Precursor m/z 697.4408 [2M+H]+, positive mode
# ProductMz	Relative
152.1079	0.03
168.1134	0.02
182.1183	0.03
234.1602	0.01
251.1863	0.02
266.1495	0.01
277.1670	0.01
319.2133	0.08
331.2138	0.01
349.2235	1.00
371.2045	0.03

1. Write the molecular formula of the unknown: C18H28N4O3
2. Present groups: amide, piperidine
3. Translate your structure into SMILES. CC(C)N(C)c1cnn(C2CCCN(C(=O)C3(C)COC3)C2)c(=O)c1
4. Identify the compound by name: 5-[methyl(propan-2-yl)amino]-2-[1-(3-methyloxetane-3-carbonyl)piperidin-3-yl]-2,3-dihydropyridazin-3-one
5. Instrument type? Bruker timsTOF Pro 2
6. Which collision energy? stepped 20/40/60 eV
7. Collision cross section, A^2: 260.3
